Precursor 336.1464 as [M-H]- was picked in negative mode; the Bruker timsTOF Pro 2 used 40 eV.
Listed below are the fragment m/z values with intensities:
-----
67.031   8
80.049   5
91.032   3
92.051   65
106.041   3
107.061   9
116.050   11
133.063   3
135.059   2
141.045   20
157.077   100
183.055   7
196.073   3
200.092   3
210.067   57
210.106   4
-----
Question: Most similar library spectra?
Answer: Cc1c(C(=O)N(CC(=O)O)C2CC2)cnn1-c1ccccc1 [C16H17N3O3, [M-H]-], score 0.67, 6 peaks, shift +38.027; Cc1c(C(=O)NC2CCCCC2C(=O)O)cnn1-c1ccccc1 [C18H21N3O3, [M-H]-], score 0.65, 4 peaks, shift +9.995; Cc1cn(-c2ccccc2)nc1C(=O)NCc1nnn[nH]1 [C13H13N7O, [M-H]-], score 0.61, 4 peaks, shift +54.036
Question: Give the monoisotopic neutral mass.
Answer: 337.1539
Question: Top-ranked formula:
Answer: C18H19N5O2
Question: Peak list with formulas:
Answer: 210.067 C12H8N3O-; 157.077 C10H9N2-; 141.045 C9H5N2-; 107.061 C6H7N2-; 92.051 C6H6N-
Question: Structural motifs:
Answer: amide; alcohol; benzene ring; pyrazole
Question: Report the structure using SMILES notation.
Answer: Cc1c(C(=O)NC2CC(O)C2n2cccn2)cnn1-c1ccccc1
